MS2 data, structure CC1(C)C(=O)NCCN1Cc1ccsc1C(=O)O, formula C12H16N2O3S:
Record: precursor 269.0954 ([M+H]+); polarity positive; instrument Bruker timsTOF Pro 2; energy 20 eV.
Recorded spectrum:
> 30 %: [269.0963 [C12H17N2O3S+] 241.1015 [C11H17N2O2S+] 141.0013 [C6H5O2S+]]
5–30 %: [198.0592 [C9H12NO2S+]]
≤ 5 %: [223.0910 [C11H15N2OS+] 184.0435 [C8H10NO2S+] 166.0329 [C8H8NOS+] 129.1029 [C6H13N2O+] 112.0765 [C6H10NO+]]
